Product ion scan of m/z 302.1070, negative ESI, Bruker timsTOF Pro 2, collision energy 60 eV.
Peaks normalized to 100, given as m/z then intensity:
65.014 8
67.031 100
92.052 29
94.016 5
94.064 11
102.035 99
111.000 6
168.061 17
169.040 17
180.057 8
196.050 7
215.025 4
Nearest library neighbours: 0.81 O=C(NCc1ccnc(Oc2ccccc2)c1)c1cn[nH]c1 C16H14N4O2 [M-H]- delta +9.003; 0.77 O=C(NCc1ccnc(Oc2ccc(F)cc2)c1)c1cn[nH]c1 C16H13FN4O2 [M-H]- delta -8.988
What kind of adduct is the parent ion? [M-H]-
Neutral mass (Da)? 303.1138
Formulas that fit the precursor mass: C16H18ClN3O (+1.4 ppm), C11H23F2NO2S2 (+1.5 ppm), C14H23ClNO2P (-4.0 ppm); 39 CHNOPSFCl formulas within 10 ppm
Empirical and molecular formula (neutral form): C16H18ClN3O
Can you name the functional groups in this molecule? amide; benzene ring; pyrazole; aryl chloride
Structure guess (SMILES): O=C(NC(c1cccc(Cl)c1)C1CCCC1)c1cc[nH]n1
